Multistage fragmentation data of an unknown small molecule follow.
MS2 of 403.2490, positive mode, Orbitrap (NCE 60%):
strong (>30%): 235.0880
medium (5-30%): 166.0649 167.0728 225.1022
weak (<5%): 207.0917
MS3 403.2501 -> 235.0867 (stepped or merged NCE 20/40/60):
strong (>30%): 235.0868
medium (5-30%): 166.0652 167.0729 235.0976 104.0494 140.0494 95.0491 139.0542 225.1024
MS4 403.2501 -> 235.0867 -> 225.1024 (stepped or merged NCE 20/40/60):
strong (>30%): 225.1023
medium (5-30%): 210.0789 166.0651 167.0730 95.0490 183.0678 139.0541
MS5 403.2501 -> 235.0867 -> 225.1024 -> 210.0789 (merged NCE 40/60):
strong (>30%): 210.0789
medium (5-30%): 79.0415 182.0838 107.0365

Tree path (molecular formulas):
C25H31N4O+ -(C10H20N2)-> C15H11N2O+
1. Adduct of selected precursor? [M+H]+
2. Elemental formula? C25H30N4O
3. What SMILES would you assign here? Cc1nc2cc(C(=O)N3CCCC(C4CCCNC4)C3)ccc2n1-c1ccccc1
